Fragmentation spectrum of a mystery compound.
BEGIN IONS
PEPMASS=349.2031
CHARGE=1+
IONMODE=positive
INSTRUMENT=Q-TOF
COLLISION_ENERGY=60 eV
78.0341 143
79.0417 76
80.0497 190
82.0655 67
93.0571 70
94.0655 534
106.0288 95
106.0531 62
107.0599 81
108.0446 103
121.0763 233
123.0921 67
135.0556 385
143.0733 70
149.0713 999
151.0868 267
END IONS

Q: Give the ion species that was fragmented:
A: [M+H]+
Q: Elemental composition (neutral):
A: C21H24N4O
Q: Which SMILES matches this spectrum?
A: CN(C)c1ccc(C(=O)N2CCC(c3cc4ccccc4[nH]3)CC2)cn1
